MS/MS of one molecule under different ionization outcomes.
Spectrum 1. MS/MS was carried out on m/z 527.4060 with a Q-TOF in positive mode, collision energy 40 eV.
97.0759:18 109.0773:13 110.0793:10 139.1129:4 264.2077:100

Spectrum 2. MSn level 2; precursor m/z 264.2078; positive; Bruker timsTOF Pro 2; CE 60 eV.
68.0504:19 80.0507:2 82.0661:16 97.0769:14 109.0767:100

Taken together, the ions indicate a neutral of 263.1994 from 527.4060 as [2M+H]+, 263.2005 from 264.2078 as [M+H]+.
1. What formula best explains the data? C15H25N3O
2. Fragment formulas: from the [M+H]+ precursor, 109.0767 C6H9N2+, 97.0769 C5H9N2+, 82.0661 C5H8N+, 68.0504 C4H6N+
3. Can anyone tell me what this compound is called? N-[(3,5-dimethyl-1H-pyrazol-4-yl)methyl]-2-(2-methylcyclohexyl)acetamide
4. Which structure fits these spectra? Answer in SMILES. Cc1n[nH]c(C)c1CNC(=O)CC1CCCCC1C
